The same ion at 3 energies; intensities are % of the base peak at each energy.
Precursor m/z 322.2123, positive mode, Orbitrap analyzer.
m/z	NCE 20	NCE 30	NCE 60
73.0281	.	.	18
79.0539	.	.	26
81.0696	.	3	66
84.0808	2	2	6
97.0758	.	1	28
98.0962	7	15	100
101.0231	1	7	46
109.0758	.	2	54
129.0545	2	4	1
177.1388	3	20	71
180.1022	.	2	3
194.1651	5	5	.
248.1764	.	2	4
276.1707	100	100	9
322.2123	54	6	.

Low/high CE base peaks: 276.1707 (C15H22N3O2+) / 98.0962 (C6H12N+).
{"adduct": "[M+H]+", "fragments": "276.1707 C15H22N3O2+, 177.1388 C11H17N2+, 109.0758 C6H9N2+, 101.0231 C4H5O3+, 98.0962 C6H12N+, 97.0758 C5H9N2+, 81.0696 C6H9+, 79.0539 C6H7+", "formula": "C17H27N3O3", "smiles": "CCOC(=O)CCC(=O)N1CCC(Cn2nc(C)cc2C)CC1"}
